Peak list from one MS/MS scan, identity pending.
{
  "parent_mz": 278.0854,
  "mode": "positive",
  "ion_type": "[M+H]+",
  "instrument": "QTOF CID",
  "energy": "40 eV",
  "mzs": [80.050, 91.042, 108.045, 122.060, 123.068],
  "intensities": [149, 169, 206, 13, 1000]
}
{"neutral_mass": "277.0773", "precursor_ion": "C14H16NO3S+", "fragments": "123.068 C7H9NO+; 108.045 C6H6NO+; 91.042 C6H5N+; 80.050 C5H6N+", "formula": "C14H15NO3S", "rdbe": "8", "groups": "methoxy, benzene ring, pyridine", "smiles": "COc1cccc(S(=O)Cc2cccc(OC)n2)c1"}
